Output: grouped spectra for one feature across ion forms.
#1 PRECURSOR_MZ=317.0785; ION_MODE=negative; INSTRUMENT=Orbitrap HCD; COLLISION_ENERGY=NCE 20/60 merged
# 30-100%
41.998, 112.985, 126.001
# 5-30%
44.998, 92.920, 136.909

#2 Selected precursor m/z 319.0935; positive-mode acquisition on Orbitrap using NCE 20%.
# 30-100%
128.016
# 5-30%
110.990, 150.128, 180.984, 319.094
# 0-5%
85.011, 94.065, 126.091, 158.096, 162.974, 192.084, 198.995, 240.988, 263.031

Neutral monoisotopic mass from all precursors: 318.0858 from 317.0785 as [M-H]-, 318.0862 from 319.0935 as [M+H]+.
Which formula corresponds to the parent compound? C16H18N2OS2
Give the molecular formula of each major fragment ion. from the [M-H]- precursor, 41.998 CNO-
Annotation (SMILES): c1cccc(C(C)CC)c1NC(=S)NC(=O)c1cccs1
What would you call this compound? N-(2-sec-butylphenyl)-N'-(2-thienylcarbonyl)thiourea
